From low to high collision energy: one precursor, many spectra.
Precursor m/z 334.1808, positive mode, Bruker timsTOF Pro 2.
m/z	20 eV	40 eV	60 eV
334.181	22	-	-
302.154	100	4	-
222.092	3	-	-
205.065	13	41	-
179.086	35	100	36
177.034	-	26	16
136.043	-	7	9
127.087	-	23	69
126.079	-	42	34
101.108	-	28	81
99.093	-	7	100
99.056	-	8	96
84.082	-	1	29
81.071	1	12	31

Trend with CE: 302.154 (C13H24N3O3S+) dominant early, 99.093 (C5H11N2+) dominant late.
{"adduct": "[M+H]+", "formula": "C14H27N3O4S", "smiles": "COC1(C(C)NC(=O)N2CCCN(S(C)(=O)=O)CC2)CCC1"}
